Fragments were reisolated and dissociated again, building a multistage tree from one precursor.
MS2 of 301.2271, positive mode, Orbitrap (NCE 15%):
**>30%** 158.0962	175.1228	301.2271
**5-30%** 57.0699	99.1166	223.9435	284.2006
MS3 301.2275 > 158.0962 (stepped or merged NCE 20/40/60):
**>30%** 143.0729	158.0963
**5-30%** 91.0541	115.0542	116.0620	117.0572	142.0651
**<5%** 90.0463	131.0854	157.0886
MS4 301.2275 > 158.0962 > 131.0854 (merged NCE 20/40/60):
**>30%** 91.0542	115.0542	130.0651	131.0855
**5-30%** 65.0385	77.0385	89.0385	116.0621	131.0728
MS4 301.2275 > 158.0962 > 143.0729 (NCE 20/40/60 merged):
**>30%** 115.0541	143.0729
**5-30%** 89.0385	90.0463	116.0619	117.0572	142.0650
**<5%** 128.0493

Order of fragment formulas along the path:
C19H29N2O+ -(C8H17NO)-> C11H12N+ -(CHN)-> C10H11+
C19H29N2O+ -(C8H17NO)-> C11H12N+ -(CH3)-> C10H9N+
Note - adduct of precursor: [M+H]+
Molecular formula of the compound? C19H28N2O
Report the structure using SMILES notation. CCCC(CCC)C(=O)NCCc1c[nH]c2ccc(C)cc12
